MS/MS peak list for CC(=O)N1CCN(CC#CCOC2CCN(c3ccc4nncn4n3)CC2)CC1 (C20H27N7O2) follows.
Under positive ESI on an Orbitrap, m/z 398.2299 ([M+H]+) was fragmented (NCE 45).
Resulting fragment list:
Masse 356.2190, Int. 100.0 [C18H26N7O+] / Masse 272.1507, Int. 44.1 [C14H18N5O+] / Masse 148.0616, Int. 43.8 [C6H6N5+] / Masse 202.1086, Int. 35.8 [C10H12N5+] / Masse 398.2297, Int. 17.7 [C20H28N7O2+] / Masse 218.1037, Int. 17.6 [C10H12N5O+] / Masse 177.1134, Int. 8.5 / Masse 99.0915, Int. 7.9 [C5H11N2+] / Masse 137.1071, Int. 5.8 [C8H13N2+] / Masse 174.0776, Int. 5.3 [C8H8N5+] / Masse 82.0649, Int. 4.0 [C5H8N+] / Masse 123.0664, Int. 3.7 / Masse 270.1354, Int. 2.8 [C14H16N5O+] / Masse 220.1190, Int. 2.7 [C10H14N5O+] / Masse 121.0507, Int. 2.4 [C5H5N4+] / Masse 313.1778, Int. 2.4 [C16H21N6O+] / Masse 94.0649, Int. 2.3 [C6H8N+] / Masse 108.0804, Int. 2.1 [C7H10N+]
